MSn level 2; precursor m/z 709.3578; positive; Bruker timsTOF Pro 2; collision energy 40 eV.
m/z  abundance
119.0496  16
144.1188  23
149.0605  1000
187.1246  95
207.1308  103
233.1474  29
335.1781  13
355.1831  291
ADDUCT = [2M+H]+
FORMULA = C18H24F2N2O3
SMILES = C(=O)(NC(C)c1ccc2c(c1)OCO2)NC(C)C1CCC(F)(F)CC1
NAME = 3-[1-(1,3-dioxaindan-5-yl)ethyl]-1-[1-(4,4-difluorocyclohexyl)ethyl]urea
